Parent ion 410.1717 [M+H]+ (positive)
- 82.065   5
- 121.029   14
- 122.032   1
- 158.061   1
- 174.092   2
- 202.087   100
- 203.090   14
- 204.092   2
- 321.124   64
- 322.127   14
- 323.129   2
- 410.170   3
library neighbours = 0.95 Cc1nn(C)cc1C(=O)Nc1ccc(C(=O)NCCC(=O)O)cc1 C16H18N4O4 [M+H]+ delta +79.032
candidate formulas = C12H27ClF3N7OS (+1.4 ppm), C22H23N3O5 (+1.6 ppm), C10H20F5N9O3 (+8.5 ppm); 133 CHNOPSFCl formulas within 10 ppm
formula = C22H23N3O5
rdbe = 13
groups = ester; amide; lactam; methoxy; benzene ring
smiles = COC(=O)CNC(=O)c1ccc(NC(=O)c2ccc(N3CCCCC3=O)cc2)cc1
instrument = Bruker timsTOF Pro 2
collision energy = stepped 20/40/60 eV
ccs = 197.3
